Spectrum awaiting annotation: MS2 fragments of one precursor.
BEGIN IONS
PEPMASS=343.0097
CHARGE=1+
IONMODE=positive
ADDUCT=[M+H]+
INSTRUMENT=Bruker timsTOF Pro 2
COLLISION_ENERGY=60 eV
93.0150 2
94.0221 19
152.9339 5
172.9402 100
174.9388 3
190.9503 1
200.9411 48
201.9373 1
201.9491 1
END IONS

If [M+H]+ is correct, the neutral compound is 343.0097 - 1.0073 = 342.0024 Da.
The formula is C13H12BrFN2O3 (+2.6 ppm, RDBE 8).
Explained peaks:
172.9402 C6H3BrF+, loss of C7H10N2O3
152.9339 C6H2Br+, loss of C7H11FN2O3
94.0221 C6H3F+, loss of C7H10BrN2O3
Match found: C13H12BrFN2O3 / O=C(NCCN1C(=O)CCC1=O)c1ccc(Br)c(F)c1
